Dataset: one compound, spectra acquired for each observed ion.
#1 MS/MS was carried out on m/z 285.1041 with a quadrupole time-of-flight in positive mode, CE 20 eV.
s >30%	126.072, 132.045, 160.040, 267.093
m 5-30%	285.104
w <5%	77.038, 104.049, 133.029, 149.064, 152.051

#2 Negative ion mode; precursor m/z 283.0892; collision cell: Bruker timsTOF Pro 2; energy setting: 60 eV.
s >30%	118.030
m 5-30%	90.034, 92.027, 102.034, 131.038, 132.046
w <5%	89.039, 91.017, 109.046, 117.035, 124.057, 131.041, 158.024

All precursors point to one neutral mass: 284.0968 from 285.1041 as [M+H]+; 284.0965 from 283.0892 as [M-H]-.
Formula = C16H13FN2O2
Fragments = from the [M-H]- precursor, 132.046 C8H6NO-, 131.038 C8H5NO-, 118.030 C7H4NO-, 102.034 C7H4N-, 90.034 C6H4N-
Smiles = Cc1ccc(NC(=O)Cc2noc3ccccc23)cc1F
